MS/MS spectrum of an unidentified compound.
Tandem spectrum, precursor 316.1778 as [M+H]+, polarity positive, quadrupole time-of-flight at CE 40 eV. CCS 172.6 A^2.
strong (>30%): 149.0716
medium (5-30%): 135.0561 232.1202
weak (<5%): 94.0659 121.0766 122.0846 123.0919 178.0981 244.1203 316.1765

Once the [M+H]+ adduct is accounted for, M = 316.1778 - 1.0073 = 315.1705 Da.
23 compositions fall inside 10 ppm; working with C16H21N5O2 (+3.2 ppm; RDBE 9).
Taking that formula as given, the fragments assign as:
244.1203 C12H14N5O+, loss of C4H8O
232.1202 C11H14N5O+, loss of C5H8O
149.0716 C8H9N2O+, loss of C8H13N3O
135.0561 C7H7N2O+, loss of C9H15N3O
123.0919 C7H11N2+, loss of C9H11N3O2
122.0846 C7H10N2+, loss of C9H12N3O2
121.0766 C7H9N2+, loss of C9H13N3O2
Substructure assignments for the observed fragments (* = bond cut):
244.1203 *Cn1cc(NC(=O)c2ccc(N(C)C)nc2)cn1
232.1202 *n1cc(NC(=O)c2ccc(N(C)C)nc2)cn1
149.0716 *C(=O)c1ccc(N(C)C)nc1
123.0919 *c1ccc(N(C)C)nc1
It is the C16H21N5O2 compound drawn as CN(C)c1ccc(C(=O)Nc2cnn(CC3CCCO3)c2)cn1.
